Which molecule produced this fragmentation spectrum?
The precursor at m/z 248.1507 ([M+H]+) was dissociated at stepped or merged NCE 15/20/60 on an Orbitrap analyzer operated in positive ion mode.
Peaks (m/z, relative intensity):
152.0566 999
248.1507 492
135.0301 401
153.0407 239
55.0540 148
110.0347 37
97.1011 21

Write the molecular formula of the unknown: C12H17N5O. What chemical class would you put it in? Organoheterocyclic compounds > Imidazopyrimidines > Purines and purine derivatives. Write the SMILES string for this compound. Nc1nc(OCC2CCCCC2)c2[nH]cnc2n1.
